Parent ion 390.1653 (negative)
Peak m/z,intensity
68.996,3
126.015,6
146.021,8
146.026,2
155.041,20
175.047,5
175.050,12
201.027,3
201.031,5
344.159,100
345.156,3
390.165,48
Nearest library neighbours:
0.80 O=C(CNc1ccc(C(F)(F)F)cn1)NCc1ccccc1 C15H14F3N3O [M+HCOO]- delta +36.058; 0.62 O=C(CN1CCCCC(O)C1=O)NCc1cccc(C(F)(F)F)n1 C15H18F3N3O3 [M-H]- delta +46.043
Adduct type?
[M+HCOO]-
Neutral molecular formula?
C16H22F3N3O2
Peak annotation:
344.159 C16H21F3N3O2-, 155.041 C7H5F2N2-, 126.015 C6H2F2N-
Suggested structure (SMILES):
C1(CNC(=O)NCc2cccc(C(F)(F)F)n2)CCOC(C)(C)C1
Which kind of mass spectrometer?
Bruker timsTOF Pro 2
CE:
20/40/60 eV combined
CCS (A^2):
195.0
